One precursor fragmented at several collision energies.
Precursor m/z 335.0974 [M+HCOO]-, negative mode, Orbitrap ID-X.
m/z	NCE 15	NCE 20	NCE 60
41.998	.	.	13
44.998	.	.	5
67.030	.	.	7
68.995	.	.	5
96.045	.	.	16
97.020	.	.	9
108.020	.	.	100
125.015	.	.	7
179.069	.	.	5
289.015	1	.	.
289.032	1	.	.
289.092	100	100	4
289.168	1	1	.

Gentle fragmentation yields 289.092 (C11H12F3N4O2-) as the main ion, while stronger fragmentation makes 108.020 (C4H2N3O-) the main ion.
{"formula": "C11H13F3N4O2", "smiles": "O=C1CCCC(C(=O)Nc2cnn(CC(F)(F)F)c2)N1"}
